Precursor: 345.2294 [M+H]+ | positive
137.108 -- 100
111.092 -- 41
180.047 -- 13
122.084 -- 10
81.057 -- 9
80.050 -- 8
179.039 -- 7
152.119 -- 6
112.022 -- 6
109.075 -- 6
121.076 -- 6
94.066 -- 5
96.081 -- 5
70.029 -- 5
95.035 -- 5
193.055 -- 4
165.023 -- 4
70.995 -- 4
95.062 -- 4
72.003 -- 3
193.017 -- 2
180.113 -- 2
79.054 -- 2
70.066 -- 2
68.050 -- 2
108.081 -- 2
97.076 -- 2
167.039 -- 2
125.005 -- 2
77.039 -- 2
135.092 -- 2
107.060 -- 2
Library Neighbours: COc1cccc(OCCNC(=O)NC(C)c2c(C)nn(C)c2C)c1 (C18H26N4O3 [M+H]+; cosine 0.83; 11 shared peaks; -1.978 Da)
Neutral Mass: 344.2212
Formula: C19H28N4O2
Fragments: 152.119 C8H14N3+, 137.108 C8H13N2+, 122.084 C7H10N2+, 121.076 C7H9N2+, 111.092 C6H11N2+, 109.075 C6H9N2+, 94.066 C6H8N+, 80.050 C5H6N+
Rdbe: 8
Groups: urea; benzene ring; pyrazole
Smiles: Cc1cccc(OC(C)CNC(=O)NC(C)c2c(C)nn(C)c2C)c1
Instrument: Bruker timsTOF Pro 2
Collision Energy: 60 eV
Ccs: 184.2
